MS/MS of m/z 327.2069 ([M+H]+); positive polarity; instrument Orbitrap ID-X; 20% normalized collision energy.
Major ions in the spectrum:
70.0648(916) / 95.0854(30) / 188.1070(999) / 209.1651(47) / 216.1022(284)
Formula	C20H26N2O2
Rdbe	9
Smiles	O=C(NCC1(C2CC2)CC1)C1CCCN1C(=O)Cc1ccccc1
